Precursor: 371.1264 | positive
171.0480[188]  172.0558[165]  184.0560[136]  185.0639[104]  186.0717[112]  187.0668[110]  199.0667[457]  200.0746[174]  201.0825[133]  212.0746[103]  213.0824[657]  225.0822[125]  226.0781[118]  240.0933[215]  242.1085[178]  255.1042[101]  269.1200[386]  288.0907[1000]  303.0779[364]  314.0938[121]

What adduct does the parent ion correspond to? [M+H]+. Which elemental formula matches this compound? C17H15FN6O3. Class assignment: Pyridines and derivatives / Phenylpyridines. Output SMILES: C1(=O)OC(CO)CN1c1ccc(-c2ccc(-c3nnn(C)n3)nc2)c(F)c1. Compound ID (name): Tedizolid. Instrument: Orbitrap ID-X. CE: NCE 60%.
